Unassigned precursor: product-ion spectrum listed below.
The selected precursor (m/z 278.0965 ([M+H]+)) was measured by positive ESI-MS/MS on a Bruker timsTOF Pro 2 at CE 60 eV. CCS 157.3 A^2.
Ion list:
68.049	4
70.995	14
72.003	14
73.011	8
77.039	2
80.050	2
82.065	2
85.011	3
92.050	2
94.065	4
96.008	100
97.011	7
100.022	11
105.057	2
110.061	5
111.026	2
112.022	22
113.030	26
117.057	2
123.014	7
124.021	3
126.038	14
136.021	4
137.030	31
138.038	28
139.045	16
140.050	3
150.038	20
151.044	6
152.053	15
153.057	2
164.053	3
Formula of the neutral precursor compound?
C13H15N3O2S
Top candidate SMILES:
Cc1csc(C2CCCCN2C(=O)c2ccon2)n1
What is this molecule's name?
2-(4-methyl-1,3-thiazol-2-yl)-1-(1,2-oxazole-3-carbonyl)piperidine
